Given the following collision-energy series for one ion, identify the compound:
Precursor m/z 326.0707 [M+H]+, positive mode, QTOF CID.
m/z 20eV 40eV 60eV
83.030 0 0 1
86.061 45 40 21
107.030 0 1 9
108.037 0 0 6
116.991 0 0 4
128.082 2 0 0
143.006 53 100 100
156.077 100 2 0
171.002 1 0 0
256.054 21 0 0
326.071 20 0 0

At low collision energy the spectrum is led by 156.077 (C6H10N3O2+); at high energy, 143.006 (C7H5ClF+) takes over.
1. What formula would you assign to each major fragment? 256.054 C12H12ClFNO2+; 156.077 C6H10N3O2+; 143.006 C7H5ClF+; 86.061 C4H8NO+
2. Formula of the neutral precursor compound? C14H13ClFN3O3
3. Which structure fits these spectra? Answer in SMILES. O=C(Cc1c(F)cccc1Cl)N1CCOCC1c1ncon1
4. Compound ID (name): 2-(2-chloro-6-fluorophenyl)-1-[3-(1,2,4-oxadiazol-3-yl)morpholin-4-yl]ethan-1-one
